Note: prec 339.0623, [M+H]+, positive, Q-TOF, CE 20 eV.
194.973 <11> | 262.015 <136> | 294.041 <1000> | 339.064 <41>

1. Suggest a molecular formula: C12H13F3N2O4S
2. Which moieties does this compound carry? amide; methoxy; sulfonamide; benzene ring; pyrrolidine; aryl fluoride
3. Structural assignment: COC1CC(C(N)=O)N(S(=O)(=O)c2ccc(F)c(F)c2F)C1
4. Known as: (2S,4S)-4-methoxy-1-(2,3,4-trifluorobenzenesulfonyl)pyrrolidine-2-carboxamide
